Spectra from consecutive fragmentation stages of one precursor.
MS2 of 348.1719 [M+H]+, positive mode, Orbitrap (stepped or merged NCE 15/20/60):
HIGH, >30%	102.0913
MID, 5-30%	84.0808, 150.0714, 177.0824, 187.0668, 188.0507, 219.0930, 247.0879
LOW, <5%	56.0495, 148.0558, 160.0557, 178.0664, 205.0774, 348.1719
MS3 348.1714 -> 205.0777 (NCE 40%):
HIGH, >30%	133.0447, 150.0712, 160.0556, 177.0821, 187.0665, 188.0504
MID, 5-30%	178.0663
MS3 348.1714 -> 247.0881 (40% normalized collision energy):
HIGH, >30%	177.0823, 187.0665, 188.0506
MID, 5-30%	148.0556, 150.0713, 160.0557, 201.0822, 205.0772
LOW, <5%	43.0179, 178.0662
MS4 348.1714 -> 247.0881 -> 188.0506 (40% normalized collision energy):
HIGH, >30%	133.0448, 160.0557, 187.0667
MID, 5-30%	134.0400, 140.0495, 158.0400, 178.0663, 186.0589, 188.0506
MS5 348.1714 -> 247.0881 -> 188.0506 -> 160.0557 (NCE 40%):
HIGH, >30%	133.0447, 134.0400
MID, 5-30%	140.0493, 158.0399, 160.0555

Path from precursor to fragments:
C18H23FN3O3+ -(C7H13NO2)-> C11H10FN2O+
C18H23FN3O3+ -(C5H11NO)-> C13H12FN2O2+ -(C2H5NO)-> C11H7FNO+ -(CO)-> C10H7FN+
Formula: C18H22FN3O3
Smiles: CC(=O)NC(Cc1c[nH]c2cc(F)ccc12)C(=O)N1CCC(CO)C1
